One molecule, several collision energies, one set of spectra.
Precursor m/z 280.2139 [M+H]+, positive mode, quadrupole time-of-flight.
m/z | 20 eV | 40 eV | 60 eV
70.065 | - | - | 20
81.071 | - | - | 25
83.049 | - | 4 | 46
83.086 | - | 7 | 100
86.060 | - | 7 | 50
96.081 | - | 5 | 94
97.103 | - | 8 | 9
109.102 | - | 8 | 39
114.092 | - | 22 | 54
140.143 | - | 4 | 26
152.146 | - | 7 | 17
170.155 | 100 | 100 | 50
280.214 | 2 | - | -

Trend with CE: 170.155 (C10H20NO+) dominant early, 83.086 (C6H11+) dominant late.
Main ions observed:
170.155 C10H20NO+, 152.146 C10H18N+, 140.143 C9H18N+, 114.092 C6H12NO+, 109.102 C8H13+, 96.081 C6H10N+, 86.060 C4H8NO+, 83.086 C6H11+
Which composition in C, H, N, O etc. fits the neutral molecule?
C14H25N5O
Q: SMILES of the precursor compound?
CC(C)(C)C1CCN(Cc2nnnn2C2CC2)CC1O
